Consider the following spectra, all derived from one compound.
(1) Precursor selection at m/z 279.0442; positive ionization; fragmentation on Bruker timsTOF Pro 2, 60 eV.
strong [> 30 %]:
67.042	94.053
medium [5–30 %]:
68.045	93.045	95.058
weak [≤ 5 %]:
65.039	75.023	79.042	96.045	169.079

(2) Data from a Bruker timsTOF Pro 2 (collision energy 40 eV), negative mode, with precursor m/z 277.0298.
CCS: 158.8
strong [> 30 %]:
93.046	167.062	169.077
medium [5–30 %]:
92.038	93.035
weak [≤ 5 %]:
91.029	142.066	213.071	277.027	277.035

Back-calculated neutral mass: 278.0369 from 279.0442 as [M+H]+; 278.0371 from 277.0298 as [M-H]-.
Which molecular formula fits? C12H10N2O4S
Main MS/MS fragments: from the [M-H]- precursor, 93.046 C5H5N2-, 93.035 C6H5O-, 92.038 C5H4N2-
Suggested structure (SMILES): O=C(O)c1ccc(S(=O)(=O)Nc2ccncc2)cc1
